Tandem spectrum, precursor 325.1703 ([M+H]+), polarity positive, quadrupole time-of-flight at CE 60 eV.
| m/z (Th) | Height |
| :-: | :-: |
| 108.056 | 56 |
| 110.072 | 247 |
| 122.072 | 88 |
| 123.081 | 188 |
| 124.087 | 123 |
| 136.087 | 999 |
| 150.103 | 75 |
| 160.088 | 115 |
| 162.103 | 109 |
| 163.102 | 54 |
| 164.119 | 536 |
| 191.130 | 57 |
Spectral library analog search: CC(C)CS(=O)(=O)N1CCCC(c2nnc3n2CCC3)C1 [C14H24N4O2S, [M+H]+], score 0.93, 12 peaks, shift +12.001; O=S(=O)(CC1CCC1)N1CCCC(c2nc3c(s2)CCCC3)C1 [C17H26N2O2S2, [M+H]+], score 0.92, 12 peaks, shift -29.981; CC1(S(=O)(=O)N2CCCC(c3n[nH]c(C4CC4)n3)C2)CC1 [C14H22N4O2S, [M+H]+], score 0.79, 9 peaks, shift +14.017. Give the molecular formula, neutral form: C15H24N4O2S. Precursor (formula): C15H25N4O2S+. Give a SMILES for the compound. O=S(=O)(CC1CCC1)N1CCCC(c2nnc3n2CCC3)C1. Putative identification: 1-cyclobutylmethanesulfonyl-3-{5H,6H,7H-pyrrolo[2,1-c][1,2,4]triazol-3-yl}piperidine.
